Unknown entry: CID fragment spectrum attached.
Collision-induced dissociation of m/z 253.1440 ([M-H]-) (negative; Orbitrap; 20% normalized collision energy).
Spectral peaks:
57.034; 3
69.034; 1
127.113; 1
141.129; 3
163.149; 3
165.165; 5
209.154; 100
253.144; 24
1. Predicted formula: C14H22O4
2. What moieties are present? carboxylic acid, lactone, long alkyl chain
3. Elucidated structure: C=C1C(=O)OC(CCCCCCCC)C1C(=O)O
